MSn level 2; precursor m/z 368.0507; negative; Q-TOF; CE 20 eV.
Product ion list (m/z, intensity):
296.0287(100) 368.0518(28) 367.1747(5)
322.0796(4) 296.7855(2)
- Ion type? [M-H]-
- Formula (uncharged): C16H20BrNO4
- Top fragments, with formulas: 296.0287 C13H15BrNO2-
- Predicted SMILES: C(CN(C(=O)c1cccc(Br)c1C)C1CCOCC1)C(=O)O
